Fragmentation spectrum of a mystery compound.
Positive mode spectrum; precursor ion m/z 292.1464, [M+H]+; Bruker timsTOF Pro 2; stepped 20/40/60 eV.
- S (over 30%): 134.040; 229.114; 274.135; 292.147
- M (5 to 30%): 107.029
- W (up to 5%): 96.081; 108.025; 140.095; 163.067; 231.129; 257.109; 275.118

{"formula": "C15H18FN3O2", "smiles": "N#Cc1ccc(CN2CCCC(O)(CC(N)=O)C2)cc1F", "name": "2-{1-[(4-cyano-3-fluorophenyl)methyl]-3-hydroxypiperidin-3-yl}acetamide"}
